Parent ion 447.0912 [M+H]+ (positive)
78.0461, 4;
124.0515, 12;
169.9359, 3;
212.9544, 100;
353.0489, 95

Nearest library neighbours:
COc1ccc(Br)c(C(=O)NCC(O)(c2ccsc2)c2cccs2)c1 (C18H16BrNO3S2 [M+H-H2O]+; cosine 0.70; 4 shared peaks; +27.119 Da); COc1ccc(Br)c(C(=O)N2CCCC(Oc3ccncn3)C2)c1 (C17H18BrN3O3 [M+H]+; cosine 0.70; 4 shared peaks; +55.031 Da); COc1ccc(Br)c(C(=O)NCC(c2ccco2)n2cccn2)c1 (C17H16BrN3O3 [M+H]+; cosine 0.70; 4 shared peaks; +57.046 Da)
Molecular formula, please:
C21H23BrN2O4
Ion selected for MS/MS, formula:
C21H24BrN2O4+
Resolved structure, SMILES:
COc1ccc(Br)c(C(=O)NCC2CCN(C(=O)Oc3ccccc3)CC2)c1
Instrument:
Orbitrap ID-X
Which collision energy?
stepped or merged NCE 15/20/60
